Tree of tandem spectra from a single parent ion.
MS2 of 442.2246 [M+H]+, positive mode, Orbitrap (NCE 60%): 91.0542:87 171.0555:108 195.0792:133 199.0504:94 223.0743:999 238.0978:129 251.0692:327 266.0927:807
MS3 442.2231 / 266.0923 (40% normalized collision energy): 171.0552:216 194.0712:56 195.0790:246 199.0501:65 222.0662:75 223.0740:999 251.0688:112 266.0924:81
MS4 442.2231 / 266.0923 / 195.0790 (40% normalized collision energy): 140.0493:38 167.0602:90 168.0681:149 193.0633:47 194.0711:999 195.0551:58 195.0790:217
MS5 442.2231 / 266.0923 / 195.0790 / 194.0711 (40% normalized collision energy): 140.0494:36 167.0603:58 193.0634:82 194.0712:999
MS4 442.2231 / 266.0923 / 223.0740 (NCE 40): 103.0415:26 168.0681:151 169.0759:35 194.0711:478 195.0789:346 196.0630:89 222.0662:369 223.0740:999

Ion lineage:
C26H28N5O2+, minus C11H16N2 gives C15H12N3O2+, minus C3H3O2 gives C12H9N3+, minus H gives C12H8N3+
C26H28N5O2+, minus C11H16N2 gives C15H12N3O2+, minus C2H3O gives C13H9N3O+
formula: C26H27N5O2
smiles: COc1ccc(-n2ncc(C(=O)N3CCN(Cc4ccccc4)CC3)c2-n2cccc2)cc1
